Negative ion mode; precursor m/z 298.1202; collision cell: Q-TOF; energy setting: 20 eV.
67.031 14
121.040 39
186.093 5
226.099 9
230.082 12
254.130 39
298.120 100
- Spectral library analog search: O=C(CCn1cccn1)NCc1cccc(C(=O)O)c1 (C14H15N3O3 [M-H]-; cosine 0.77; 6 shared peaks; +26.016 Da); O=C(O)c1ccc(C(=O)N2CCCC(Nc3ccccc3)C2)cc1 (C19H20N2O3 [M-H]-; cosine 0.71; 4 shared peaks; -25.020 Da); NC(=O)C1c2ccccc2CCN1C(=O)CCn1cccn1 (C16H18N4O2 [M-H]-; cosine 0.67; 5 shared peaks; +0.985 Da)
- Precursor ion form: [M-H]-
- Monoisotopic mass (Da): 299.1270
- Based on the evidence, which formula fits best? C16H17N3O3
- Predicted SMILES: O=C(O)c1cccc2c1CCN(C(=O)CCn1cccn1)C2
